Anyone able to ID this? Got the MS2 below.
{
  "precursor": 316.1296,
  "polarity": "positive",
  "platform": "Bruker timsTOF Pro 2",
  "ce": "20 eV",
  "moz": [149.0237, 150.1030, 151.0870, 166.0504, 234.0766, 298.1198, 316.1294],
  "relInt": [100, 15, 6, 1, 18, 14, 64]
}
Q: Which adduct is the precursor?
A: [M+H]+
Q: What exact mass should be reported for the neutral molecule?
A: 315.1219
Q: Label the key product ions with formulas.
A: 298.1198 C16H16N3O3+, 234.0766 C12H12NO4+, 151.0870 C8H11N2O+, 150.1030 C8H12N3+, 149.0237 C8H5O3+
Q: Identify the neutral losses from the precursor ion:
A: H2O (water) to 298.1198
Q: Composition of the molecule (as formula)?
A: C16H17N3O4
Q: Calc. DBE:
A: 10
Q: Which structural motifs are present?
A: amide, benzene ring, pyrazole
Q: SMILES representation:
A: Cn1nccc1C1OCCC1NC(=O)c1cccc2c1OCO2
